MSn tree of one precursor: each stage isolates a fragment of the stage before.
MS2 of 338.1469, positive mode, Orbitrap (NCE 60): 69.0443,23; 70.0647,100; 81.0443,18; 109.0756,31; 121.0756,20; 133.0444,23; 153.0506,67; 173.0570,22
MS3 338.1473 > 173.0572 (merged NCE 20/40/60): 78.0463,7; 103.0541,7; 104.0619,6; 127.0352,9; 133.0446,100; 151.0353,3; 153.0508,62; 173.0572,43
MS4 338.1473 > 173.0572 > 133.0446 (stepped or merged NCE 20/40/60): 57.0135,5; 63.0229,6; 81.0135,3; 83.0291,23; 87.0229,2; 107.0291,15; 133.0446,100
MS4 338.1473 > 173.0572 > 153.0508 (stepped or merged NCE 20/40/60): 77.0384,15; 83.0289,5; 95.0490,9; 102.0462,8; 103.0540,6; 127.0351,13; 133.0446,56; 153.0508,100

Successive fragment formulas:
C17H19F3N3O+ -(C8H11N3O)-> C9H8F3+ -(F2H2)-> C9H6F+
C17H19F3N3O+ -(C8H11N3O)-> C9H8F3+ -(FH)-> C9H7F2+
1. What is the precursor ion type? [M+H]+
2. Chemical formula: C17H18F3N3O
3. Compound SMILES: O=C(CCc1ccc(C(F)(F)F)cc1)N1CC(Cn2ccnc2)C1
4. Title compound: 1-{3-[(1H-imidazol-1-yl)methyl]azetidin-1-yl}-3-[4-(trifluoromethyl)phenyl]propan-1-one
